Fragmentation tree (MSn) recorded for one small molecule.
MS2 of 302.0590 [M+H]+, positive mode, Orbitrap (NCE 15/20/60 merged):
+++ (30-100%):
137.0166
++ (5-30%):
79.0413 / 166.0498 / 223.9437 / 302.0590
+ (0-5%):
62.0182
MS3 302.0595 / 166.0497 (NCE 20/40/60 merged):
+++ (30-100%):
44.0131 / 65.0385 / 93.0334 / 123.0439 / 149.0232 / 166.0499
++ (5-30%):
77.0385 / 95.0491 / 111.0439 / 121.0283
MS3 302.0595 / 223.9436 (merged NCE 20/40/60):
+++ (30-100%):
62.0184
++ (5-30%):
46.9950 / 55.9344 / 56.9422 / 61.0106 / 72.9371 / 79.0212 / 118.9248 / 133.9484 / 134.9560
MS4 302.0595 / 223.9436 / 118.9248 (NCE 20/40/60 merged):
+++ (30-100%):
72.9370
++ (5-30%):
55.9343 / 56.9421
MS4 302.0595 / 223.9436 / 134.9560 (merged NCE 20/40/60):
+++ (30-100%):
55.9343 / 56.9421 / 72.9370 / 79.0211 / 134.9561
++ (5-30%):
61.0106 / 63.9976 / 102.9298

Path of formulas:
C14H12N3O3S+, minus C6H4N2S gives C8H8NO3+
FORMULA	C14H11N3O3S
SMILES	O=C(NC(=S)Nc1cccnc1)c1ccc2c(c1)OCO2
